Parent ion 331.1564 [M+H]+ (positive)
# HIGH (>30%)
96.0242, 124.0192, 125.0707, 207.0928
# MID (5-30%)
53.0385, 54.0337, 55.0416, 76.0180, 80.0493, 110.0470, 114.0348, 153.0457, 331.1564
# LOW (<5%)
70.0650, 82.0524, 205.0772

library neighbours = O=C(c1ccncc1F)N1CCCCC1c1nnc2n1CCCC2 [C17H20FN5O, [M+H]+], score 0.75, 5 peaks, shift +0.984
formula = C17H19FN4O2
groups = amide, pyridine, piperidine, pyrimidine, aryl fluoride
smiles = CCc1cnc(OC2CCN(C(=O)c3cncc(F)c3)CC2)nc1
instrument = Orbitrap ID-X, MSn scans merged into one pseudo-MS2
collision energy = stepped or merged NCE 15/20/40/60
